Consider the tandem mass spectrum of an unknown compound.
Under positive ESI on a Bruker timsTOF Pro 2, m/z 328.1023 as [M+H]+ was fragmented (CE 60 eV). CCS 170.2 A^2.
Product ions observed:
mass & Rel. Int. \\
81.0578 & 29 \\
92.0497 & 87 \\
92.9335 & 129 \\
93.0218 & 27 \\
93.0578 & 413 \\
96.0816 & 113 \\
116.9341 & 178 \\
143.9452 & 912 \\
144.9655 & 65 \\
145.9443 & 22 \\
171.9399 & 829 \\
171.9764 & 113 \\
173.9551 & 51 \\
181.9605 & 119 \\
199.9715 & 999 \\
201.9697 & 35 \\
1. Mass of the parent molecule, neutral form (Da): 327.0946
2. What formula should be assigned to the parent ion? C14H23BrN3O+
3. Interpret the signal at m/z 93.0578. C6H7N+
4. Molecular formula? C14H22BrN3O
5. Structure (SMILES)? CCn1cc(Br)cc1C(=O)N1CCCC(CNC)C1
